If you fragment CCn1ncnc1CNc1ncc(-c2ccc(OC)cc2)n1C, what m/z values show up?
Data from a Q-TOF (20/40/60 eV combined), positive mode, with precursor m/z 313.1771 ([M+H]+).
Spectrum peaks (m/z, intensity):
147.069 [0.108]
162.092 [0.103]
173.071 [0.082]
173.095 [0.087]
201.090 [0.122]
216.114 [1.000]
313.178 [0.503]
CCS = 179.4
